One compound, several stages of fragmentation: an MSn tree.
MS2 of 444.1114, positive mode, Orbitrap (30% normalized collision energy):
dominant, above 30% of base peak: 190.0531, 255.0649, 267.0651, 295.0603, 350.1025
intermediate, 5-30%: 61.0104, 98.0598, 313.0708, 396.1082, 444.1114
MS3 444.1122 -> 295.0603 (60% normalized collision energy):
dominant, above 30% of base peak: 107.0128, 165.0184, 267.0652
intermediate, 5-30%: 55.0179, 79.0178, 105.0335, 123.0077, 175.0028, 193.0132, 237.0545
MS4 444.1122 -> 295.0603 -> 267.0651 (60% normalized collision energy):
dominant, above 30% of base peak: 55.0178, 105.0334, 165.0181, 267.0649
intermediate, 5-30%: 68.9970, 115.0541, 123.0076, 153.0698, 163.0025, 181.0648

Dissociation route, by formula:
C22H22NO7S+ -(C5H11NO2S)-> C17H11O5+ -(CO)-> C16H11O4+
ADDUCT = [M+H]+
FORMULA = C22H21NO7S
SMILES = CSCCC(NC(=O)COc1cc(O)c2c(=O)cc(-c3ccccc3)oc2c1)C(=O)O
